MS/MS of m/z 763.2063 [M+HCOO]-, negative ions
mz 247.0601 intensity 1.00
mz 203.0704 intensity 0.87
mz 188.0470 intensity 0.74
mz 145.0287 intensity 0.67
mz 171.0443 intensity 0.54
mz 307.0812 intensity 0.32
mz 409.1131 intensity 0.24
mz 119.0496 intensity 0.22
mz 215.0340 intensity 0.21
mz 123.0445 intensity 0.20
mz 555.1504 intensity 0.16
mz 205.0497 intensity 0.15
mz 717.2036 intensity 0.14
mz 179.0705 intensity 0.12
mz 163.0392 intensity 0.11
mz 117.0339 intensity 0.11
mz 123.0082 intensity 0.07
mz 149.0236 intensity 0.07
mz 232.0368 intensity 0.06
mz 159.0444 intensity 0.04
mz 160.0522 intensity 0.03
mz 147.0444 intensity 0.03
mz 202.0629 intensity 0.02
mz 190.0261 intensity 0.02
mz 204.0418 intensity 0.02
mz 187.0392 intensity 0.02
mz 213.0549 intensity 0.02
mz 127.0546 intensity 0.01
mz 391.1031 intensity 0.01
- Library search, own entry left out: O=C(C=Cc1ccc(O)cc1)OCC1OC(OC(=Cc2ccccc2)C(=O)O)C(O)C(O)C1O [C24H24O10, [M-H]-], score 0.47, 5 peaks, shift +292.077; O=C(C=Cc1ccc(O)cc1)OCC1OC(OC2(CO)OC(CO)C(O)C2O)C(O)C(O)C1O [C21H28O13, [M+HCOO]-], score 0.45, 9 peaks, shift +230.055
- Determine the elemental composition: C34H38O17
- Identify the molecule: Aloenin B
- Write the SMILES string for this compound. c1(-c2cc(OC)cc(=O)o2)c(C)cc(OC2OC(CO)C(O)C(O)C2O)cc1OC1OC(CO)C(O)C(O)C1OC(=O)C=Cc1ccc(O)cc1
- Organisms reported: Aloe vera, Aloe ferox, Aloe castellorum, among others
- Which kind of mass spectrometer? Orbitrap ID-X
- Which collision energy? NCE 15/20/60 merged
